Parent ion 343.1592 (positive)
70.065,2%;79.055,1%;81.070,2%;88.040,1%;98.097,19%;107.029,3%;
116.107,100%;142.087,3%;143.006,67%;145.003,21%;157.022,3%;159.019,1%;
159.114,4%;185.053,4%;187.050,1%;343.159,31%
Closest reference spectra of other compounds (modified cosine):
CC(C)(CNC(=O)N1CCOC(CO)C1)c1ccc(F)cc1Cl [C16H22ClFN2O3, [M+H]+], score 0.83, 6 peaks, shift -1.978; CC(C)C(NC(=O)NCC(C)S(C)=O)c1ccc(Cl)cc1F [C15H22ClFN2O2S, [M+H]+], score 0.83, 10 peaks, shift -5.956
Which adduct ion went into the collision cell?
[M+H]+
Calc. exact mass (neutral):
342.1510
Possible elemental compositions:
C13H25F2N2O4P (-0.2 ppm), C10H18N10O4 (+2.0 ppm), C17H24ClFN2O2 (+2.6 ppm), C10H21ClF2N8O (+7.1 ppm), C15H18N8O2 (-9.8 ppm); 55 CHNOPSFCl formulas within 10 ppm
Which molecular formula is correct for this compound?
C17H24ClFN2O2
Annotated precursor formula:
C17H25ClFN2O2+
Write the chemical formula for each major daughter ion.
143.006 C7H5ClF+, 116.107 C6H14NO+, 98.097 C6H12N+
Substructures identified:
alcohol; urea; benzene ring; piperidine; aryl fluoride; aryl chloride
Compound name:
N-[1-(4-chloro-2-fluorophenyl)-2-methylpropyl]-3-(hydroxymethyl)piperidine-1-carboxamide
Annotated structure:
CC(C)C(NC(=O)N1CCCC(CO)C1)c1ccc(Cl)cc1F
MS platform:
Bruker timsTOF Pro 2
Which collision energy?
20/40/60 eV combined
Collision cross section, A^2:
180.0
